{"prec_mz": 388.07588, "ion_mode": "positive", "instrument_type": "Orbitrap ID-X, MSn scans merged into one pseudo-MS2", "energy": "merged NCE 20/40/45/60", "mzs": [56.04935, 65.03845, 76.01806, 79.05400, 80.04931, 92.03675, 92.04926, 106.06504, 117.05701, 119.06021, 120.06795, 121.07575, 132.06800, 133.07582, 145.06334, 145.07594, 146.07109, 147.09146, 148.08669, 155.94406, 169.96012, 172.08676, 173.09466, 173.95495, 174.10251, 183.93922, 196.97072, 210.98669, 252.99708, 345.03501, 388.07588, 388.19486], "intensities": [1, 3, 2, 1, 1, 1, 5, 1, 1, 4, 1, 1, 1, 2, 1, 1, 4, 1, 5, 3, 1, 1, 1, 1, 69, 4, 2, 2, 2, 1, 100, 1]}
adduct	[M+H]+
formula	C17H18BrN5O
precursor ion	C17H19BrN5O+
fragments	174.10251 C10H12N3+, 148.08669 C8H10N3+, 119.06021 C7H7N2+
smiles	CN(C(=O)c1cncc(Br)c1)C1CN(c2cc3c(nn2)CCC3)C1
